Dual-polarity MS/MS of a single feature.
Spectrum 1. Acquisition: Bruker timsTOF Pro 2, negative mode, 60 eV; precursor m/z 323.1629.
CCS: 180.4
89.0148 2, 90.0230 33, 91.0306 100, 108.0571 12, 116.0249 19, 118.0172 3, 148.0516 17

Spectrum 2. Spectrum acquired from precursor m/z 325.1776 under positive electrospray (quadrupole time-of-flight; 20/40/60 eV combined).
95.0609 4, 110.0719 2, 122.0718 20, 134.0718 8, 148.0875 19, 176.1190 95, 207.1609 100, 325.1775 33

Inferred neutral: 324.1702 from 323.1629 as [M-H]-; 324.1703 from 325.1776 as [M+H]+
Molecular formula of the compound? C17H20N6O
Annotate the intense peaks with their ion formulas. from the [M+H]+ precursor, 207.1609 C11H19N4+, 176.1190 C10H14N3+, 148.0875 C8H10N3+, 134.0718 C7H8N3+, 122.0718 C6H8N3+
Assigned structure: Cc1ccc(N2CCCC(N(C)C(=O)c3cc(C#N)c[nH]3)C2)nn1
